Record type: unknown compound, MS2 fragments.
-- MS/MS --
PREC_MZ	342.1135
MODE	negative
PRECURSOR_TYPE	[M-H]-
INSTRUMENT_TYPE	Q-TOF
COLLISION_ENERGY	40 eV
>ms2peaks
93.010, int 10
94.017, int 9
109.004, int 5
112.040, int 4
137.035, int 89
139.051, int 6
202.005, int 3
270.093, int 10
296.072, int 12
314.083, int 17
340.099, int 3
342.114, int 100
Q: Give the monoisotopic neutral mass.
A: 343.1202
Q: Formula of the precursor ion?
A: C14H20N3O5S-
Q: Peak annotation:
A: 314.083 C12H16N3O5S-, 296.072 C12H14N3O4S-, 270.093 C11H16N3O3S-, 139.051 C6H7N2O2-, 137.035 C6H5N2O2-, 109.004 C4HN2O2-, 94.017 C4H2N2O-, 93.010 C4HN2O-
Q: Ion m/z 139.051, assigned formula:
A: C6H7N2O2-
Q: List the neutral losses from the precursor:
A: C2H4 (ethylene) to 314.083, C2H6O (ethanol) to 296.072
Q: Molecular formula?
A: C14H21N3O5S
Q: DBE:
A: 6
Q: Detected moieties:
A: ester; alcohol; sulfonamide; piperidine; pyrazole
Q: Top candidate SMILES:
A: CCOC(=O)c1cn[nH]c1S(=O)(=O)N1CCC2CCC(O)C1C2
